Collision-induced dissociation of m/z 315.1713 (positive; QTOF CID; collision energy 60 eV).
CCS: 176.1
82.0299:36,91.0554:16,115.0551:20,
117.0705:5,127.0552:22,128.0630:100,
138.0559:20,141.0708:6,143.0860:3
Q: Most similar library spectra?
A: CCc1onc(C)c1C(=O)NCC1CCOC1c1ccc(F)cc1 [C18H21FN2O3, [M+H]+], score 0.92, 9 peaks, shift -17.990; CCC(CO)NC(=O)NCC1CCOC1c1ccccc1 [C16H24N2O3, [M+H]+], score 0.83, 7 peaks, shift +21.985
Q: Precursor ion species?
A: [M+H]+
Q: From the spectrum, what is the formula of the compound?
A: C18H22N2O3
Q: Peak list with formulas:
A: 141.0708 C11H9+; 138.0559 C7H8NO2+; 128.0630 C10H8+; 127.0552 C10H7+; 117.0705 C9H9+; 115.0551 C9H7+; 91.0554 C7H7+; 82.0299 C4H4NO+
Q: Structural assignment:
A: CCc1onc(C)c1C(=O)NCC1CCOC1c1ccccc1
